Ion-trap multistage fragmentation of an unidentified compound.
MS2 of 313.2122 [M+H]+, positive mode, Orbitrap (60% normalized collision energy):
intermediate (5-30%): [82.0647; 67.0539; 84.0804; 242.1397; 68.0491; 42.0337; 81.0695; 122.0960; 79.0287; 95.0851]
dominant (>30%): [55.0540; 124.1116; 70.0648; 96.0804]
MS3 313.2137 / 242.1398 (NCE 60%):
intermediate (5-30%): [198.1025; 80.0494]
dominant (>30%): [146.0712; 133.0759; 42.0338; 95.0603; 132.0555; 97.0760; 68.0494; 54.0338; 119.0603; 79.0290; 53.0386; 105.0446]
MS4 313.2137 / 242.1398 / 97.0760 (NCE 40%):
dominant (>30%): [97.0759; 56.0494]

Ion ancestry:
C17H25N6+, minus C4H9N gives C13H16N5+, minus C8H7N3 gives C5H9N2+
{"formula": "C17H24N6", "smiles": "Cc1cc(C)n(-c2ccc(NC3CCN(C4CC4)CC3)nn2)n1"}
